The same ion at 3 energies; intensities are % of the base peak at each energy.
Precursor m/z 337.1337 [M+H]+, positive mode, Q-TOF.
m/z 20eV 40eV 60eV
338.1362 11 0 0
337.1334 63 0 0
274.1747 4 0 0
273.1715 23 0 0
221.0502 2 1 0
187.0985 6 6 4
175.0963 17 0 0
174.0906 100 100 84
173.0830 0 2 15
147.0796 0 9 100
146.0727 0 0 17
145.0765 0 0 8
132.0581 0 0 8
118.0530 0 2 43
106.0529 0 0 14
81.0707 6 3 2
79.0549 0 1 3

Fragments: 173.0830 C9H9N4+, 146.0727 C8H8N3+
Formula: C15H20N4O3S
Smiles: Cn1cnc(-c2cccc(NS(=O)(=O)CC3CCCCO3)c2)n1
